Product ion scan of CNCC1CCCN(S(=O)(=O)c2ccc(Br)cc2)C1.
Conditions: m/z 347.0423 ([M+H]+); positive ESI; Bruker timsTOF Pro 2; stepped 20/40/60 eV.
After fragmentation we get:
75.0236 (23, C6H3+), 76.0307 (34, C6H4+), 82.0653 (219, C5H8N+), 96.0813 (115, C6H10N+), 97.0892 (77, C6H11N+), 154.9496 (585, C6H4Br+), 182.9572 (51), 184.9531 (65), 218.9114 (278, C6H4BrO2S+), 261.9535 (166, C8H9BrNO2S+), 315.9991 (122, C12H15BrNO2S+), 347.0439 (999, C13H20BrN2O2S+)
CCS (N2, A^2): 170.7
